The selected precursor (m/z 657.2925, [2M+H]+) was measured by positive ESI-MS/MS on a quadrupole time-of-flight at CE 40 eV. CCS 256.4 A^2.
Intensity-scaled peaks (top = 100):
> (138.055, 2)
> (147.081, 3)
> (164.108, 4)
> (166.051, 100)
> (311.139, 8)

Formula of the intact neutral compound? C18H20N2O4. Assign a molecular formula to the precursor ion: C36H41N4O8+. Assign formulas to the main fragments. 311.139 C18H19N2O3+; 166.051 C8H8NO3+; 164.108 C10H14NO+; 147.081 C10H11O+. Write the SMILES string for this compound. c12ccccc1C(NC(=O)Cn1c(C)cc(O)cc1=O)C(O)CC2.
